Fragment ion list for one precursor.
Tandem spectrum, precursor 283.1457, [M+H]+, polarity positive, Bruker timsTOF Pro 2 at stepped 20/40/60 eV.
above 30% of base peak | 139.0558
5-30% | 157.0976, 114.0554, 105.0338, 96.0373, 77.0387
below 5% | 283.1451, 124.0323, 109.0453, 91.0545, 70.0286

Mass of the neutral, [M+H]+ basis: 283.1457 - 1.0073 = 282.1384 Da
10 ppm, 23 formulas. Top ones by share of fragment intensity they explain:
C14H19FN2O3 +1.6 ppm, 100%
C8H20FN6O2P +5.3 ppm, 26%
C17H18N2O2 +5.7 ppm, 32%
C14H22N2O2S -6.3 ppm, 32%
C7H16F2N8O2 +7.1 ppm, 87%
C14H19FN2O3 (+1.6 ppm, RDBE 6) gives the best fit to the product ions.
Observed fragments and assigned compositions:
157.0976 C7H13N2O2+, loss of C7H7FO
139.0558 C8H8FO+, loss of C6H12N2O2
114.0554 C5H8NO2+, loss of C9H12FNO
105.0338 C7H5O+, loss of C7H15FN2O2
96.0373 C6H5F+, loss of C8H15N2O3
77.0387 C6H5+, loss of C8H15FN2O3; phenyl
70.0286 C3H4NO+, loss of C11H16FNO2
Match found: C14H19FN2O3 / COc1ccc(CN(C)C(=O)N2CCOCC2)cc1F
